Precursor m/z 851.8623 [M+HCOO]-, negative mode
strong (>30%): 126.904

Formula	C18H24I3N3O9
Rdbe	7
Class	Benzoic acids and derivatives
Groups	amide, alcohol, benzene ring
Smiles	O=C(NCC(O)CO)c1c(I)c(C(=O)NCC(O)CO)c(I)c(N(CCO)C(=O)CO)c1I
Name	ioversol
Instrument	Orbitrap ID-X
Collision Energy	60% (normalized)
